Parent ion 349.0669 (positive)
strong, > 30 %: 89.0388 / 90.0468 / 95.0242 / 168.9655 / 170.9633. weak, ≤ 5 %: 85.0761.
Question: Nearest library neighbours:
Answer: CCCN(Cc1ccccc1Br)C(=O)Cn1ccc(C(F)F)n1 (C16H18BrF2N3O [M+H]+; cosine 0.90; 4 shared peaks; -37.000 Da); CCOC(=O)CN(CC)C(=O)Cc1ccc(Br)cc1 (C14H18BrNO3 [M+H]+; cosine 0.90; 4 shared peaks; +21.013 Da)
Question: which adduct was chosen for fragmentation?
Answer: [M+H]+
Question: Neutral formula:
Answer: C15H17BrN4O
Question: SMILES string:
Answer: O=C(c1cn[nH]c1)N1CCN(Cc2ccc(Br)cc2)CC1
Question: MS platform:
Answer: Bruker timsTOF Pro 2
Question: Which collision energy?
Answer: 60 eV
Question: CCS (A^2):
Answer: 180.7
